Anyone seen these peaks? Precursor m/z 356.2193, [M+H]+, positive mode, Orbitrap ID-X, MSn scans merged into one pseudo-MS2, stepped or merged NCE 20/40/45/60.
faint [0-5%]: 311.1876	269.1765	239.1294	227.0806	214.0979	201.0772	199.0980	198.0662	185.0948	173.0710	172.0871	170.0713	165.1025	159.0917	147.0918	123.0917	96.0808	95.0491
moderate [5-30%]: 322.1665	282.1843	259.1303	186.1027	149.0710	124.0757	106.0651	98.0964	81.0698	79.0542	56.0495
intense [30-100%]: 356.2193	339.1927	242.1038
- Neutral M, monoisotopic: 355.2121
- Molecular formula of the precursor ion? C18H26N7O+
- Write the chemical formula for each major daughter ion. 339.1927 C18H23N6O+; 322.1665 C18H20N5O+; 242.1038 C12H12N5O+; 98.0964 C6H12N+; 81.0698 C6H9+
- How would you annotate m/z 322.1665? C18H20N5O+
- Can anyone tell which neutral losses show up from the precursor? H3N (ammonia) to 339.1927
- Molecular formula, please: C18H25N7O
- What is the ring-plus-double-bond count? 10
- Is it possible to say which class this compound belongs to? Organic acids and derivatives > Carboxylic acids and derivatives > Carboxylic acid derivatives
- Substructures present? amide, primary amine, pyridine
- Give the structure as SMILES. Cc1ccc(Nc2cc(NC3CCCCC3N)nnc2C(N)=O)nc1C
